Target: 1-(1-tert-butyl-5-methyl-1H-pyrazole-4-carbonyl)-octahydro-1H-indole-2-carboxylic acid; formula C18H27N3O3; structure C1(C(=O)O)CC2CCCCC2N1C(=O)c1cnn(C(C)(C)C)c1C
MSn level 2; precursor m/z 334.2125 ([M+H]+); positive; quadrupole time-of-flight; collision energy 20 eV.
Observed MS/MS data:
109.040, 40 / 124.113, 7 / 165.103, 91 / 170.118, 16 / 278.151, 100 / 334.213, 24
